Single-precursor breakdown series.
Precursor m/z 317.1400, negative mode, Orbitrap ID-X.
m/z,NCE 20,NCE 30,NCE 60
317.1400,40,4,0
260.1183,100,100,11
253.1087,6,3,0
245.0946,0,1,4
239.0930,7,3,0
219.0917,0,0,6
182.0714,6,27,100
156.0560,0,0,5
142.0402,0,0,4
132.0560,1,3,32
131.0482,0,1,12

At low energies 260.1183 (C17H14N3-) dominates the spectrum; 182.0714 (C11H8N3-) does so at high energies.
{"adduct": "[M-H]-", "fragments": "260.1183 C17H14N3-; 182.0714 C11H8N3-; 132.0560 C7H6N3-; 131.0482 C7H5N3-", "formula": "C19H18N4O", "smiles": "CNC(=O)C1=C(C)Nc2nc3ccccc3n2C1c1ccccc1"}
